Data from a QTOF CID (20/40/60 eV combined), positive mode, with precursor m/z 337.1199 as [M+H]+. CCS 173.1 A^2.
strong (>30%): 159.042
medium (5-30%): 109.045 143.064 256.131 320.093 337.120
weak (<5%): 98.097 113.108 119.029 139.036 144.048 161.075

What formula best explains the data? C14H19F3N2O2S. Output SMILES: CC1CC(N)CCN1S(=O)(=O)Cc1cccc(C(F)(F)F)c1.
